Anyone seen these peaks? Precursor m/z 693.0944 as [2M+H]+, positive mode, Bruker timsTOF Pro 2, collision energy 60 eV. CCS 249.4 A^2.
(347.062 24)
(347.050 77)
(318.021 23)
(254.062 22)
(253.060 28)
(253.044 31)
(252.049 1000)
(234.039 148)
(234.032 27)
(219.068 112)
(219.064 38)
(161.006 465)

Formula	C16H14N2O3S2
Precursor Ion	C32H29N4O6S4+
Fragments	252.049 C15H10NOS+, 161.006 C9H5OS+
Groups	amide, sulfonamide, benzene ring, thiophene
Name	N-[3-(methylsulfamoyl)phenyl]-1-benzothiophene-5-carboxamide
Smiles	CNS(=O)(=O)c1cccc(NC(=O)c2ccc3sccc3c2)c1
